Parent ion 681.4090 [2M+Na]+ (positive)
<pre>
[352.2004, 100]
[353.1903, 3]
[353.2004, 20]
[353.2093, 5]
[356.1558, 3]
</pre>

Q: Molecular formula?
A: C19H27N3O2
Q: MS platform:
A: Bruker timsTOF Pro 2
Q: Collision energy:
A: 20 eV
Q: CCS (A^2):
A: 247.3
